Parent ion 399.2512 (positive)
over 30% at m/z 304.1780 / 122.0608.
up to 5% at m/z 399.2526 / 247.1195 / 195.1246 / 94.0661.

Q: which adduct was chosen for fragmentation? [M+H]+
Candidate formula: C21H30N6O2
Identify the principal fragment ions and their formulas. 304.1780 C15H22N5O2+; 122.0608 C7H8NO+
Which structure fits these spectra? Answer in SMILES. Cc1ccc(C(=O)N2CCCC(n3ncc(N4CCN(C)CC4)cc3=O)C2)n1C
Compound: 2-[1-(1,5-dimethyl-1H-pyrrole-2-carbonyl)piperidin-3-yl]-5-(4-methylpiperazin-1-yl)-2,3-dihydropyridazin-3-one
Which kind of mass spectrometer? Bruker timsTOF Pro 2
Which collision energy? 40 eV
Collision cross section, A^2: 203.2
